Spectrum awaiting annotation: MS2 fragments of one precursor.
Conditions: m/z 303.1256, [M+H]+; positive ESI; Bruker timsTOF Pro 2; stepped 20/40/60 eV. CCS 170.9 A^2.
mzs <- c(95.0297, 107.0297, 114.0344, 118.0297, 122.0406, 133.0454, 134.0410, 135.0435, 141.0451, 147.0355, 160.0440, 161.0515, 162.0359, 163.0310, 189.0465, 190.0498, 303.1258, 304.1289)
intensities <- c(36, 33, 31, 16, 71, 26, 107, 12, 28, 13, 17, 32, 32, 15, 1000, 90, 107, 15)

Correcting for [M+H]+, the parent compound comes out at 303.1256 - 1.0073 = 302.1183 Da.
The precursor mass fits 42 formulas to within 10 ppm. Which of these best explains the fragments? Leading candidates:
C15H15FN4O2 +1.4 ppm, 99%
C10H16ClFN8 +4.2 ppm, 86%
C8H12F2N10O +6.5 ppm, 93%
C10H18N6O3S +7.3 ppm, 84%
Going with C15H15FN4O2 here - most fragments fit it, +1.4 ppm off, RDBE 10.
Candidate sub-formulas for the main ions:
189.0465 C10H6FN2O+, loss of C5H10N2O
161.0515 C9H6FN2+, loss of C6H10N2O2
95.0297 C6H4F+, loss of C9H12N4O2
Bond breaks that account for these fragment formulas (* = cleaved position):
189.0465 *C(=O)c1cnn(-c2ccccc2F)c1
161.0515 *c1cnn(-c2ccccc2F)c1
95.0297 *c1ccccc1F
Hence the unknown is CC1(C(N)=O)CN(C(=O)c2cnn(-c3ccccc3F)c2)C1, corresponding to C15H15FN4O2.
